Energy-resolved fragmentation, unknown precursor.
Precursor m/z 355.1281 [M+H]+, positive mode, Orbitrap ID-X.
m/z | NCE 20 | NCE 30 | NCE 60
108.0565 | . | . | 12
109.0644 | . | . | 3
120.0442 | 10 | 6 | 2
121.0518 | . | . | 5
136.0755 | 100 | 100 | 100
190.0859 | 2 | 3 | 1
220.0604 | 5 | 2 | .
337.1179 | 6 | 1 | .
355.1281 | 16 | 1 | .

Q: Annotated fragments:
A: 136.0755 C8H10NO+; 108.0565 C7H8O+
Q: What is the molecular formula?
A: C19H18N2O5
Q: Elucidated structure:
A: c1(N2CC(C(=O)Nc3cccc(C(=O)O)c3)CC2=O)cccc(OC)c1
